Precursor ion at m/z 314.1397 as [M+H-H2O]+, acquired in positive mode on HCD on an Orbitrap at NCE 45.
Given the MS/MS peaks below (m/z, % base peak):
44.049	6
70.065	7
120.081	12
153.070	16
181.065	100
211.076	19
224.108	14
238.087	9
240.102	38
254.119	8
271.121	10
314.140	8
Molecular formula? C18H21NO5
SMILES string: CN1CC2(O)OCc3cc4c(cc3C23C=CC(OC)CC13)OCO4
Name: Tazettine
